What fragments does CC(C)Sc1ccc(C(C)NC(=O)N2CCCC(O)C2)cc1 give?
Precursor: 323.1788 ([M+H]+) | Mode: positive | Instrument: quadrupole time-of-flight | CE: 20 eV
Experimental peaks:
128.0712:5 137.0424:5 145.0977:8 171.1131:7 179.0897:100 181.0858:5 323.1789:6
